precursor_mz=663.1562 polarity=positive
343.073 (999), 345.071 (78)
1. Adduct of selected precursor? [2M+Na]+
2. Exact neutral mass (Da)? 320.0831
3. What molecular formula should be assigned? C15H16N2O4S
4. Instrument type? Bruker timsTOF Pro 2
5. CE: stepped 20/40/60 eV
6. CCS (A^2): 248.3
